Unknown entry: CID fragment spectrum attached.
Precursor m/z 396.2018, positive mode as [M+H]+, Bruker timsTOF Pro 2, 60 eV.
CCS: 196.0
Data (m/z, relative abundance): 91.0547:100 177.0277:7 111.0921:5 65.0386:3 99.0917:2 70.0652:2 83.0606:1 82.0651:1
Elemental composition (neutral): C19H24F3N5O. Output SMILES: c1cccc(CN2CCN(C)CC2CNC(=O)c2cc(C(F)(F)F)nn2C)c1.
